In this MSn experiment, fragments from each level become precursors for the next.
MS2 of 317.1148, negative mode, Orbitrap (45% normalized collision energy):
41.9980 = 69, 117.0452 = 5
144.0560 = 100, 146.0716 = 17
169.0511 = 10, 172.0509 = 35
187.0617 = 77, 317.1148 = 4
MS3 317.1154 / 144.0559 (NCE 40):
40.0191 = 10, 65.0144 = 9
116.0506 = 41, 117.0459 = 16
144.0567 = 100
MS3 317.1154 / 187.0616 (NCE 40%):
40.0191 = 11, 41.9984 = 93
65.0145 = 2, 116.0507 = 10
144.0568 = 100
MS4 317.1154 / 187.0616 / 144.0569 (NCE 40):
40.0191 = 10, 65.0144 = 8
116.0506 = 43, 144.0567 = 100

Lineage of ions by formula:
C17H13N6O-, minus C9H7N3O gives C8H6N3-
C17H13N6O-, minus C8H6N2 gives C9H7N4O-, minus CHNO gives C8H6N3-
ADDUCT: [M-H]-
FORMULA: C17H14N6O
SMILES: O=C(NCc1nc2ccccc2[nH]1)c1cc(-c2ccncc2)n[nH]1
